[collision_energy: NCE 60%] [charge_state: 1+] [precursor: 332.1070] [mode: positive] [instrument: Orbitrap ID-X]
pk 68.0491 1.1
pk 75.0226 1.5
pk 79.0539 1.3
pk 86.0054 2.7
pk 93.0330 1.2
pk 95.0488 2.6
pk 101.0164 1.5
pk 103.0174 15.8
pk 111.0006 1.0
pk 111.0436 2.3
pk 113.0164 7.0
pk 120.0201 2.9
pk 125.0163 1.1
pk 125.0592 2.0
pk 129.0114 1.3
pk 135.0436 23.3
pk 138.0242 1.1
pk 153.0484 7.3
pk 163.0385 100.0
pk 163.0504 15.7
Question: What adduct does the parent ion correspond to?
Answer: [M+H]+
Question: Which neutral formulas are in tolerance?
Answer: C10H23Cl2N5OS (-0.9 ppm), C16H17N3O3S (+2.0 ppm), C12H16F2N5O2P (-3.8 ppm), C11H24Cl2N3O2P (+4.2 ppm); 32 CHNOPSFCl formulas within 5 ppm
Question: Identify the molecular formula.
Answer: C16H17N3O3S
Question: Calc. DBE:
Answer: 10
Question: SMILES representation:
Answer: COC(=O)c1ccc(C(=O)NC2CCN(c3nccs3)C2)cc1
